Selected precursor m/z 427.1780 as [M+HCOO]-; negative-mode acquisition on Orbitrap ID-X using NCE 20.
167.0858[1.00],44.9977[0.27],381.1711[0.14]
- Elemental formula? C24H22N4O
- Fragment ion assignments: 381.1711 C24H21N4O-
- Which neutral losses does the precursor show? CH2O2 (formic acid from the adduct) to 381.1711
- Structure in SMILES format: O=C(NCCn1cc(-c2cccnc2)cn1)C(c1ccccc1)c1ccccc1
